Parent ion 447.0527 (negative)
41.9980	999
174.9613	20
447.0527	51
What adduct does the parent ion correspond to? [M-H]-
Formula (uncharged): C19H17ClN4O5S
Give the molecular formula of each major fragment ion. 41.9980 CNO-
What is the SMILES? CCN1C(=O)COc2ccc(-c3noc(CNS(=O)(=O)c4ccc(Cl)cc4)n3)cc21
MS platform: Orbitrap ID-X
CE: NCE 30%
